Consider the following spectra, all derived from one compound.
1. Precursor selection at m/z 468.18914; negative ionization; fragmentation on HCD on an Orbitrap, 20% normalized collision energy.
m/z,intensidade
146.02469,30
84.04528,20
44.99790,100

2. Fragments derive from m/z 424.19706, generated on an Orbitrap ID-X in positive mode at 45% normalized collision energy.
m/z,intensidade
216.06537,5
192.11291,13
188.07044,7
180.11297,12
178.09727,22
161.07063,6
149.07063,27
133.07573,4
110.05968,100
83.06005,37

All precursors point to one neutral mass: 423.1909 from 468.18914 as [M+HCOO]-; 423.1898 from 424.19706 as [M+H]+.
formula: C22H25N5O4
fragments: from the [M+H]+ precursor, 192.11291 C10H14N3O+; 178.09727 C9H12N3O+; 149.07063 C8H9N2O+; 110.05968 C6H8NO+; 83.06005 C4H7N2+
smiles: C1(CNC(=O)CCCN2C(=O)c3ccccc3C2=O)CC(=O)N(C)C1c1nccn1C
